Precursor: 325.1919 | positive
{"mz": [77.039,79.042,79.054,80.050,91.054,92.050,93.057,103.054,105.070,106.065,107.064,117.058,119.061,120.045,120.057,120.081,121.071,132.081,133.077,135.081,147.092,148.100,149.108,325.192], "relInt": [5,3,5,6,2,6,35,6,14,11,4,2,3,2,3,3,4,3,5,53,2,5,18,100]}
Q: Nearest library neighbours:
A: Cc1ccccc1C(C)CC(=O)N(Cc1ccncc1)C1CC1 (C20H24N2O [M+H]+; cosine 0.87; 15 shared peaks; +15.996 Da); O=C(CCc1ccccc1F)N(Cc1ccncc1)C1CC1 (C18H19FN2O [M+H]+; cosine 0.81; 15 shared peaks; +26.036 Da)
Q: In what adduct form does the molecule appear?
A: [M+H]+
Q: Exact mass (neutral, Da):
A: 324.1838
Q: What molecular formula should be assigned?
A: C20H24N2O2
Q: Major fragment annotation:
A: 149.108 C9H13N2+; 135.081 C9H11O+; 106.065 C7H8N+; 105.070 C8H9+; 93.057 C6H7N+
Q: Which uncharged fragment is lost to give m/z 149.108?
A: C11H12O2
Q: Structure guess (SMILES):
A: COc1ccc(C(C)CC(=O)N(Cc2ccncc2)C2CC2)cc1
Q: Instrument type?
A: Bruker timsTOF Pro 2
Q: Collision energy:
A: stepped 20/40/60 eV
Q: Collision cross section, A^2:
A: 173.8
